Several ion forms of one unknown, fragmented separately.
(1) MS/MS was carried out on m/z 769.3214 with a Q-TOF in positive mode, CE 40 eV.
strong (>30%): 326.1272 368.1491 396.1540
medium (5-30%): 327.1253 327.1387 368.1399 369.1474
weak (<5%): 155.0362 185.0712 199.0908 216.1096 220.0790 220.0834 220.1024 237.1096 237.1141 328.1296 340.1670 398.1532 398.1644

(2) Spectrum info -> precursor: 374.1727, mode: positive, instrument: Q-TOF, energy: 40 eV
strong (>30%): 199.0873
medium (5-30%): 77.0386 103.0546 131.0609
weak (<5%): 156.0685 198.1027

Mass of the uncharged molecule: 373.1661 from 769.3214 as [2M+Na]+; 373.1654 from 374.1727 as [M+H]+.
Which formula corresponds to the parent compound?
C20H19N7O
Top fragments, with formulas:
from the [M+H]+ precursor, 199.0873 C12H11N2O+; 156.0685 C10H8N2+; 77.0386 C6H5+
Putative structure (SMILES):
Cc1ccc(-n2nc(C(=O)NC(c3ccccc3)c3nnn[nH]3)cc2C)cc1
